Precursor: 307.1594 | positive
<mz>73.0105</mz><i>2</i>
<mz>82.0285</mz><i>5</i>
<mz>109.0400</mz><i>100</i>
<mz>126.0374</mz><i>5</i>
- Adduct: [M+H]+
- Composition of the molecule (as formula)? C15H22N4OS
- The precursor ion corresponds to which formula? C15H23N4OS+
- Which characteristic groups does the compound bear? amide; pyrazole; thiazole
- Structure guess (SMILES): Cc1cnc(CCN(C)C(=O)c2cn(C(C)C)nc2C)s1
- MS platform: Bruker timsTOF Pro 2
- CE: 60 eV
- Collision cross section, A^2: 177.3
